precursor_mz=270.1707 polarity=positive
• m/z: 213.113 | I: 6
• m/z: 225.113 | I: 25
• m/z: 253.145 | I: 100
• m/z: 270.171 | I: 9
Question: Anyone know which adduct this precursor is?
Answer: [M+H]+
Question: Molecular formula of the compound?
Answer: C15H19N5
Question: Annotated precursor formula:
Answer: C15H20N5+
Question: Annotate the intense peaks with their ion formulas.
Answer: 253.145 C15H17N4+; 225.113 C13H13N4+; 213.113 C12H13N4+
Question: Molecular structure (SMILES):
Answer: Cc1ccc2nc(NCCCN)c3ncc(C)n3c2c1
Question: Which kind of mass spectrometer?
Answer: Orbitrap ID-X
Question: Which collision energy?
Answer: NCE 30%
